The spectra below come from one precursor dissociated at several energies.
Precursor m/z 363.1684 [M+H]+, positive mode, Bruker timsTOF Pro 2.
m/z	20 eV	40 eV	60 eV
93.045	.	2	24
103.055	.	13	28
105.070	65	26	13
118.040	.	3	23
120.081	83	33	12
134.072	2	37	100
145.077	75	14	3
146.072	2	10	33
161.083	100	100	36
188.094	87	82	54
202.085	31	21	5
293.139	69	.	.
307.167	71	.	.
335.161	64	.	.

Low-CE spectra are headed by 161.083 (C8H9N4+); high-CE spectra are headed by 134.072 (C7H8N3+).
Assign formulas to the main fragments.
293.139 C17H17N4O+, 188.094 C9H10N5+, 161.083 C8H9N4+, 146.072 C8H8N3+, 134.072 C7H8N3+, 120.081 C8H10N+, 105.070 C8H9+, 103.055 C8H7+
Anyone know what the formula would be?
C18H18N8O
Resolved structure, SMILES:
n1nncn1C(Cc1ccccc1)C(=O)Nc1cnc2c(c1)c(C)nn2C
